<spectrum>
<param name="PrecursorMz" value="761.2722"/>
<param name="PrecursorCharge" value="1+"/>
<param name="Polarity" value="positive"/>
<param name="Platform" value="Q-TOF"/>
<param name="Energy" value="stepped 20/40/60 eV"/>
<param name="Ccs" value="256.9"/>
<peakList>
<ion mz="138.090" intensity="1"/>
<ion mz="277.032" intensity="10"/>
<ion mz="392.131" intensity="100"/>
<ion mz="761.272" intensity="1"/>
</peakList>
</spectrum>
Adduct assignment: [2M+Na]+
Neutral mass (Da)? 369.1413
Deduce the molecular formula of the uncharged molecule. C16H18F3N5O2
Precursor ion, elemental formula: C32H36F6N10NaO4+
